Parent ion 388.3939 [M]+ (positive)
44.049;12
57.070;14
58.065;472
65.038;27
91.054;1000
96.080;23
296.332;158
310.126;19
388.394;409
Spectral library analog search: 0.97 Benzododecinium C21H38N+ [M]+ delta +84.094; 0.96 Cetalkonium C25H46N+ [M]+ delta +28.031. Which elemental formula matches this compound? C27H50N+. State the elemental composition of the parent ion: C27H50N+. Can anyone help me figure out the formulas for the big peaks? 296.332 C20H42N+; 91.054 C7H7+; 58.065 C3H8N+. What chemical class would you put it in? Phenylmethylamines. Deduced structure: CCCCCCCCCCCCCCCCCC[N+](C)(C)Cc1ccccc1. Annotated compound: N-Benzyldimethylstearyl ammonium. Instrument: Orbitrap ID-X. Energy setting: NCE 20/45/60 merged.
